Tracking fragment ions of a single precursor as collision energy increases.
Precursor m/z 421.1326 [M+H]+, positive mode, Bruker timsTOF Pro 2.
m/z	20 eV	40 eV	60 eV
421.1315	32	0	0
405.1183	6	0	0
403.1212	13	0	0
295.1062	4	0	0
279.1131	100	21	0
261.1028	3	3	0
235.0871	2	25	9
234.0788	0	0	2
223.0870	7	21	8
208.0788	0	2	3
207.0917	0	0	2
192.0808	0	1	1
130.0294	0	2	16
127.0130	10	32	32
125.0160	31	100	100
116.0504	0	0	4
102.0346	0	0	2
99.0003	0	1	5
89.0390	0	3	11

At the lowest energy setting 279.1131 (C17H15N2O2+) is the base peak; at the highest, 125.0160 (C7H6Cl+) is.
Question: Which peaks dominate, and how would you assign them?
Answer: 403.1212 C24H20ClN2O2+; 279.1131 C17H15N2O2+; 235.0871 C15H11N2O+; 223.0870 C14H11N2O+; 130.0294 C8H4NO+; 125.0160 C7H6Cl+; 89.0390 C7H5+
Question: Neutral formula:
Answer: C24H21ClN2O3
Question: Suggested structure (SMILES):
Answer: c1ccc2c(=O)n(CC(O)COCc3ccccc3Cl)nc(-c3ccccc3)c2c1
Question: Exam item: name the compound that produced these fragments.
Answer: 2-{3-[(2-chlorophenyl)methoxy]-2-hydroxypropyl}-4-phenyl-1,2-dihydrophthalazin-1-one
